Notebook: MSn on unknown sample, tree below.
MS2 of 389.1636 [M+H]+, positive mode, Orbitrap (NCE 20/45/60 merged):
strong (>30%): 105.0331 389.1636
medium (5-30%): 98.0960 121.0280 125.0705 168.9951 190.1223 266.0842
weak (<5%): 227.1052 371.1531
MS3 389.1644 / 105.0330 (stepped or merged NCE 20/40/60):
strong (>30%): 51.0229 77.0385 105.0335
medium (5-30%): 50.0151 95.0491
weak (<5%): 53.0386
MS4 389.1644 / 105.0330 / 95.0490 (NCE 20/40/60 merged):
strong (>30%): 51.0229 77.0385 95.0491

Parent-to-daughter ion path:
C19H25N4O3S+, minus C12H20N4O2S gives C7H5O+
formula: C19H24N4O3S
name: 3-(azepan-1-ylsulfonyl)-N-(4,6-dimethylpyrimidin-2-yl)benzamide
smiles: Cc1cc(C)nc(NC(=O)c2cccc(S(=O)(=O)N3CCCCCC3)c2)n1
